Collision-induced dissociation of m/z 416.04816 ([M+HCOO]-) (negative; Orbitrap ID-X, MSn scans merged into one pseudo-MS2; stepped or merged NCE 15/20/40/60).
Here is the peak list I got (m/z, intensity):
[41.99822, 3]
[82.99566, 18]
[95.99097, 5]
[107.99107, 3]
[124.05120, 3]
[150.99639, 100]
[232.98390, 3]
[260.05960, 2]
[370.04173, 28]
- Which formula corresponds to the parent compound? C16H13N5O2S2
- Functional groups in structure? amide, thiophene, pyrazole
- Structural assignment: Cn1nccc1C(=O)NCc1ccc(-c2nc(-c3cccs3)no2)s1
- Compound: 1-METHYL-N-({5-[3-(THIOPHEN-2-YL)-1,2,4-OXADIAZOL-5-YL]THIOPHEN-2-YL}METHYL)-1H-PYRAZOLE-5-CARBOXAMIDE
